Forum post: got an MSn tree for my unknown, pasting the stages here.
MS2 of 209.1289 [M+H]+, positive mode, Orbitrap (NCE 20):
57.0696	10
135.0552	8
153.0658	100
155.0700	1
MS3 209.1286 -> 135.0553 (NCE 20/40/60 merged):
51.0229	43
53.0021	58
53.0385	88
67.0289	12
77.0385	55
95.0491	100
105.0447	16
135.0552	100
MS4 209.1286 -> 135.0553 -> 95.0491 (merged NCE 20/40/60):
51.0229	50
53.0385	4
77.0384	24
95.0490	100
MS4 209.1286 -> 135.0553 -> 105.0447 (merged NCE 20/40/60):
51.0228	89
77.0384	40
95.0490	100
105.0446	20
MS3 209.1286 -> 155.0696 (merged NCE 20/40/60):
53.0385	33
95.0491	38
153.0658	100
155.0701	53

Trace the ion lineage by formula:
C11H17N2O2+ -(C4H10O)-> C7H7N2O+ -(CN2)-> C6H7O+
C11H17N2O2+ -(C4H10O)-> C7H7N2O+ -(CH2O)-> C6H5N2+
{"formula": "C11H16N2O2", "smiles": "CC(C)(C)n1nc(C(=O)O)cc1C1CC1"}
